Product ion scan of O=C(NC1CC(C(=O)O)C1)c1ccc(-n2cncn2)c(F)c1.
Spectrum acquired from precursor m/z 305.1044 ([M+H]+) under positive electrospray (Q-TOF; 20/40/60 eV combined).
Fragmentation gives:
305.105	100	C14H14FN4O3+
233.084	50	C11H10FN4O+
206.073	5
163.055	47
136.045	4
Ion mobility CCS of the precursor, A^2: 180.4
